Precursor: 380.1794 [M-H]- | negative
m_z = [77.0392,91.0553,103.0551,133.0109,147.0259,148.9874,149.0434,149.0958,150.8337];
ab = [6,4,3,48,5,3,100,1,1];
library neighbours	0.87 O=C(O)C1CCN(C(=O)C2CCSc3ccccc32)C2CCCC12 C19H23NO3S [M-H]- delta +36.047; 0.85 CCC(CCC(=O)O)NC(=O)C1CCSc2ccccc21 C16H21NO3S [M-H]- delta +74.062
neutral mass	381.1875
candidate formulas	C19H25F2N3O3 (+0.7 ppm), C14H28F5N3OS (-1.7 ppm), C9H23F4N9O3 (+1.8 ppm), C22H27N3OS (-2.1 ppm), C12H22F3N9O2 (+4.8 ppm); 61 CHNOPSFCl formulas within 10 ppm
formula	C22H27N3OS
rdbe	11
smiles	O=C(NCCC1CCN(c2ccncc2)CC1)C1CCSc2ccccc21
instrument	Bruker timsTOF Pro 2
collision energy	60 eV
ccs	193.8
